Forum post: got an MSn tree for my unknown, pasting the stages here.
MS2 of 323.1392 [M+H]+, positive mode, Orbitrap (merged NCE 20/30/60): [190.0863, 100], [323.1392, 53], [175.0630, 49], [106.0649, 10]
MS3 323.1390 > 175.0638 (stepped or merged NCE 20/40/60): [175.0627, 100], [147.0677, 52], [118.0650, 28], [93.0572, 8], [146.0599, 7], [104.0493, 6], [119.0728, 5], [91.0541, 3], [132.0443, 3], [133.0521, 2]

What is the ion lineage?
C19H19N2O3+ -(C9H10NO)-> C10H9NO2+
1. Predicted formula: C19H18N2O3
2. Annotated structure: O=c1cc(C)n(CC(=O)Nc2ccccc2)c2c(OC)cccc12
